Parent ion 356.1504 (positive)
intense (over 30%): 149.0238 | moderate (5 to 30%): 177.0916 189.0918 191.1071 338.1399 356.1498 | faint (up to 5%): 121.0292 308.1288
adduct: [M+H]+
formula: C20H21NO5
fragments: 338.1399 C20H20NO4+, 191.1071 C12H15O2+, 189.0918 C12H13O2+, 177.0916 C11H13O2+, 149.0238 C8H5O3+
smiles: COc1cc(CC2CN(C(=O)c3cccc(C(=O)O)c3)C2)cc(OC)c1
name: 3-{3-[(3,5-dimethoxyphenyl)methyl]azetidine-1-carbonyl}benzoic acid
instrument: Bruker timsTOF Pro 2
collision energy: 20 eV
ccs: 178.9
